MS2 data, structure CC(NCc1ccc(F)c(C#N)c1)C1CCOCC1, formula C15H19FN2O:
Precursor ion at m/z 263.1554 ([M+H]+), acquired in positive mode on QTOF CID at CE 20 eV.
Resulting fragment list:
m/z (Th): 69.070, 83.085, 95.086, 113.097, 134.041, 151.067, 263.156
norm. int.: 194, 110, 966, 999, 545, 365, 761
ion: C5H9+, C6H11+, C7H11+, C7H13O+, C8H5FN+, C8H8FN2+, C15H20FN2O+
CCS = 164.2
